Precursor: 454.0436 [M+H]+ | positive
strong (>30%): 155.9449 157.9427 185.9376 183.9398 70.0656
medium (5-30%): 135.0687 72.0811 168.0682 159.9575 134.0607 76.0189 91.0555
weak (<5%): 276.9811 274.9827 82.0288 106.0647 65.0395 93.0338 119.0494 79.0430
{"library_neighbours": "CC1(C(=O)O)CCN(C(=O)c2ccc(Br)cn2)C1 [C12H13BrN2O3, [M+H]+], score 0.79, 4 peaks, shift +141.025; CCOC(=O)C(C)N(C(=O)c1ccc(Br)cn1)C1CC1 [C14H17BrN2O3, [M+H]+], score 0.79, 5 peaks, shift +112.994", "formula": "C18H20BrN3O4S", "fragments": "183.9398 C6H3BrNO+, 155.9449 C5H3BrN+, 70.0656 C4H8N+", "diagnostic_ions": "70.0656 = pyrrolinium (proline/pyrrolidine immonium)", "smiles": "CCOc1ccc(NC(=O)c2cncc(Br)c2)cc1S(=O)(=O)N1CCCC1", "instrument": "Bruker timsTOF Pro 2", "collision_energy": "60 eV", "ccs": "195.2"}
